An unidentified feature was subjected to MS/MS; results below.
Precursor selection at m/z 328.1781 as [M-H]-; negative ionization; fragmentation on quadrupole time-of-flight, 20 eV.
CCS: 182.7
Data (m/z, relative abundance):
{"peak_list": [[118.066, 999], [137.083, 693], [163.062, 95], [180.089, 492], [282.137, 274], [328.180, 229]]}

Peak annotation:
282.137 C15H16N5O-; 180.089 C7H10N5O-; 163.062 C7H7N4O-; 137.083 C6H9N4-; 118.066 C8H8N-
What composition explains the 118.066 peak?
C8H8N-
Parent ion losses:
C2H6O (ethanol) to 282.137
Formula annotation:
C17H23N5O2
Rings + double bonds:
9
Please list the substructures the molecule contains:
urea, benzene ring
Propose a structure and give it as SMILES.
CCOC(CNC(=O)NC1CCc2ncnn2C1)c1ccccc1
